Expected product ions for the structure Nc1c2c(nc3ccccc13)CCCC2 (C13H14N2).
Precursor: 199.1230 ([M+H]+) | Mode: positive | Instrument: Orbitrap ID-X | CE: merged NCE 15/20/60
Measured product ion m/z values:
144.081; 7
158.084; 2
171.092; 23
183.092; 3
197.107; 3
199.123; 100
